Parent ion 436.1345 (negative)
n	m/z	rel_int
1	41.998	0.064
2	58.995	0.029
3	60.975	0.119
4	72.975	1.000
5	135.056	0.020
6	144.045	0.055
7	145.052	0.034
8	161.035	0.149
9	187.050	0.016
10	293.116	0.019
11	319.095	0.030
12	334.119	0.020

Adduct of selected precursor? [M-H]-. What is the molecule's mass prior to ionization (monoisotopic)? 437.1409. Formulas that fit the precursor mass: C23H23N3O4S (+1.9 ppm), C26H20ClN5 (+2.4 ppm), C19H22F2N5O3P (-2.4 ppm), C15H27F4N3O3S2 (-2.8 ppm), C20H27ClF3NO2S (+3.3 ppm); 103 CHNOPSFCl formulas within 5 ppm. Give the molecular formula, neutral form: C23H23N3O4S. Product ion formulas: 72.975 C2HOS-; 41.998 CNO-. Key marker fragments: 41.998 = cyanate. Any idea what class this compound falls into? Benzenoids / Benzene and substituted derivatives. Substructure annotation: amide; methoxy; thioether; benzene ring; indole. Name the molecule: N-(4-{[2-(5-METHOXY-1H-INDOL-3-YL)ETHYL]CARBAMOYL}PHENYL)-5,6-DIHYDRO-1,4-OXATHIINE-2-CARBOXAMIDE. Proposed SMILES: COc1ccc2[nH]cc(CCNC(=O)c3ccc(NC(=O)C4=CSCCO4)cc3)c2c1. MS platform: Orbitrap ID-X. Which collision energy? NCE 60.
